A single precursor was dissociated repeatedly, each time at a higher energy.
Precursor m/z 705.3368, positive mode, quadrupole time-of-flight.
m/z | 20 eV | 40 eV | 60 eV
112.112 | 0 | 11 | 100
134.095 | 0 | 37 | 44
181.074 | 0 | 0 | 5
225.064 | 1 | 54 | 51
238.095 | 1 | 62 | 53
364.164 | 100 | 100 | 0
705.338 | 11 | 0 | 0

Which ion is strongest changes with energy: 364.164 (C19H23N3NaO3+) at the low end, 112.112 (C7H14N+) at the high end.
- The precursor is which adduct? [2M+Na]+
- Top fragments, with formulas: 364.164 C19H23N3NaO3+, 238.095 C12H13N3NaO+, 134.095 C7H13NNa+, 112.112 C7H14N+
- What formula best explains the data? C19H23N3O3
- Structural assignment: Cc1nn(-c2ccccc2)cc1C(=O)N(C)C1(C(=O)O)CCCCC1
